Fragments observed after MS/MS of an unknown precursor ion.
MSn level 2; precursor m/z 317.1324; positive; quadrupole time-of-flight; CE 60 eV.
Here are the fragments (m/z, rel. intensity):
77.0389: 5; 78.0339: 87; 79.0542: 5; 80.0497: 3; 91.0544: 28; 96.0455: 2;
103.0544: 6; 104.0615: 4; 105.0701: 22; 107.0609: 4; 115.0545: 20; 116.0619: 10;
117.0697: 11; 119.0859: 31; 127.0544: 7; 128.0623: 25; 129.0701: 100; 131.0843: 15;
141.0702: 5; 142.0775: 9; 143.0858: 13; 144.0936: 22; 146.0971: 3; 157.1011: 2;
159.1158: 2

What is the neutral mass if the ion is [M+H]+? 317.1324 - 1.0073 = 316.1251 Da.
formula_candidates=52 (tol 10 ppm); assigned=C17H20N2O2S; error=+1.8 ppm; rdbe=9
Reading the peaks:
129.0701 C10H9+, loss of C7H12N2O2S
128.0623 C10H8+, loss of C7H13N2O2S
119.0859 C9H11+, loss of C8H10N2O2S
91.0544 C7H7+, loss of C10H14N2O2S; benzyl/tropylium
78.0339 C5H4N+, loss of C12H17NO2S
Substructures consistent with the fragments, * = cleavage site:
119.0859 *C(*)c1ccc(C)cc1C
78.0339 *c1ccccn1
What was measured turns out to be C1CC(c2ccc(C)cc2C)CN1S(=O)(=O)c1ccccn1, i.e. C17H20N2O2S.
